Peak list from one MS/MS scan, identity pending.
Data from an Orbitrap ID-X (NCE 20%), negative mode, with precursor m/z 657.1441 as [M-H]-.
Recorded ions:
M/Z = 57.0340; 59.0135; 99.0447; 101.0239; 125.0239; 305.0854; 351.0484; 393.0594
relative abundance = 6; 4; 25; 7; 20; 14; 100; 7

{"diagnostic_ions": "59.0135 = acetate or sugar cross-ring ion", "formula": "C31H30O16", "rdbe": "17", "class": "Phenylpropanoids and polyketides > Coumarins and derivatives > Coumarin glycosides", "smiles": "COc1cc2cc(Oc3ccc4ccc(=O)oc4c3)c(=O)oc2cc1OC1OC(COC(=O)CC(C)(O)CC(=O)O)C(O)C(O)C1O", "name": "HY-N8128", "reported_from": "Wikstroemia retusa, Wikstroemia canescens, Ruta corsica, among others"}
